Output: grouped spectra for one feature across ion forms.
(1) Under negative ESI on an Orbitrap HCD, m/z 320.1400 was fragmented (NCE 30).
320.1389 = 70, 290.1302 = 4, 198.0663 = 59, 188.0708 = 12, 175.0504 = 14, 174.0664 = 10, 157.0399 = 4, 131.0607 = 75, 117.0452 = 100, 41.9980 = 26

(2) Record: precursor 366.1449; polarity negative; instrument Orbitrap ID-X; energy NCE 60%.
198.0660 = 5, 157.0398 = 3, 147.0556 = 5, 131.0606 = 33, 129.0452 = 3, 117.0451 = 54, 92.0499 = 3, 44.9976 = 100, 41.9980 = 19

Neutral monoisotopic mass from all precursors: 321.1473 from 320.1400 as [M-H]-; 321.1467 from 366.1449 as [M+HCOO]-.
Molecular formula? C19H19N3O2. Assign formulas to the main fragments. from the [M-H]- precursor, 198.0663 C11H8N3O-, 188.0708 C11H10NO2-, 131.0607 C8H7N2-, 117.0452 C7H5N2-, 41.9980 CNO-. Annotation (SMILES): O=C(Cn1cnc2ccccc21)NCC1Cc2ccccc2CO1.
